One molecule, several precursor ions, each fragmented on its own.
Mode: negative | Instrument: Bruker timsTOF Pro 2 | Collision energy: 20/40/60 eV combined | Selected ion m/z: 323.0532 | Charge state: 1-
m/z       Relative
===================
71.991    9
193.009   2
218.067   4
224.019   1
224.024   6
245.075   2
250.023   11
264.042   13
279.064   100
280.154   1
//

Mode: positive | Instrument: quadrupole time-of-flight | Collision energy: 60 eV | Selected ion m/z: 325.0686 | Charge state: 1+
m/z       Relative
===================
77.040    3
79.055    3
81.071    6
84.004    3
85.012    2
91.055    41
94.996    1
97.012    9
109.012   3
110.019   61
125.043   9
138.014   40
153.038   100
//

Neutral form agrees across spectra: 324.0605 from 323.0532 as [M-H]-, 324.0613 from 325.0686 as [M+H]+.
Q: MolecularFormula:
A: C14H16N2O3S2
Q: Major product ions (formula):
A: from the [M-H]- precursor, 279.064 C13H15N2OS2-; 264.042 C12H12N2OS2-; 250.023 C11H10N2OS2-
Q: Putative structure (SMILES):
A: CCc1sc(C(=O)NCc2nc(C(=O)O)c(C)s2)cc1C
